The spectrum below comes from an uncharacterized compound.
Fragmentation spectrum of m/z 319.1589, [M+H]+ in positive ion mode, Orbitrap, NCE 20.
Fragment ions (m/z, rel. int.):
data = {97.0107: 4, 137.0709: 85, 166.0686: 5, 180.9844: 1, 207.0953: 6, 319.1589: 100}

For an [M+H]+ ion, the uncharged species has mass 319.1589 - 1.0073 = 318.1516 Da.
17 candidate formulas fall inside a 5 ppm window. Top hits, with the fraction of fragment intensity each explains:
C16H22N4OS +0.6 ppm, 99%
C15H24ClFN2O2 +1.9 ppm, 89%
C13H23FN4O2S -3.0 ppm, 99%
C14H27N2O2PS -4.6 ppm, 99%
Candidate C16H22N4OS preferred (+0.6 ppm, RDBE 8); candidates such as C13H23FN4O2S achieve the same coverage only with more heteroatom kinds.
Product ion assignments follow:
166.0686 C9H12NS+, loss of C7H11N3O
137.0709 C7H9N2O+, loss of C9H14N2S
97.0107 C5H5S+, loss of C11H18N4O
Explained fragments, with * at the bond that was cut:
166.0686 *C1CCN(Cc2ccsc2)C1
137.0709 *C(=O)c1c(C)nn(C)c1C
97.0107 *Cc1ccsc1
What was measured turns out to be n1(C)nc(C)c(C(=O)NC2CCN(Cc3ccsc3)C2)c1C, i.e. C16H22N4OS.
